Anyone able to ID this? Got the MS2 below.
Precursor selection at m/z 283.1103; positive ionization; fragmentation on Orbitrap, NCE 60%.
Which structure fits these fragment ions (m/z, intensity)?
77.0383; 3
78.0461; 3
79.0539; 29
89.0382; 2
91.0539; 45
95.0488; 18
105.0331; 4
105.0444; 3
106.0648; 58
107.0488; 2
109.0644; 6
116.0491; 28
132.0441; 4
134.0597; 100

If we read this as [M+H]+, the neutral should be 283.1103 - 1.0073 = 282.1030 Da.
Elemental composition C13H18N2O3S (-2.8 ppm, RDBE 6), picked from 14 formulas within 5 ppm.
Subformula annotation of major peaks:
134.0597 C8H8NO+, loss of C5H11NO2S
132.0441 C8H6NO+, loss of C5H13NO2S
116.0491 C8H6N+, loss of C5H13NO3S
106.0648 C7H8N+, loss of C6H11NO3S
105.0331 C7H5O+, loss of C6H14N2O2S; benzoyl
95.0488 C6H7O+, loss of C7H12N2O2S
91.0539 C7H7+, loss of C6H12N2O3S
79.0539 C6H7+, loss of C7H12N2O3S
77.0383 C6H5+, loss of C7H14N2O3S; phenyl
Q: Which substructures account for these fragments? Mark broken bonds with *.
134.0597 *C(=O)c1ccccc1NC
132.0441 *C(=O)c1ccccc1NC
106.0648 *c1ccccc1NC
105.0331 *C(=O)c1ccccc1*
Structure: CNc1ccccc1C(=O)N(C)C1CCS(=O)(=O)C1 (C13H18N2O3S).
